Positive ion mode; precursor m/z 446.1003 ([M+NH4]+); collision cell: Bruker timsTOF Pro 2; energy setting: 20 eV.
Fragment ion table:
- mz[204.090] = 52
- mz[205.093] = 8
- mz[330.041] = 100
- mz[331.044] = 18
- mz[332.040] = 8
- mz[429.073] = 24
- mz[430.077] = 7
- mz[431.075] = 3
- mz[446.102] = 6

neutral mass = 428.0654
fragments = 429.073 C18H16F3N2O5S+; 330.041 C14H11F3NO3S+
formula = C18H15F3N2O5S
rdbe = 11
name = N-{4-[(2,5-dioxopyrrolidin-1-yl)methyl]phenyl}-2-(trifluoromethoxy)benzene-1-sulfonamide
smiles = c1cccc(OC(F)(F)F)c1S(=O)(=O)Nc1ccc(CN2C(=O)CCC2=O)cc1
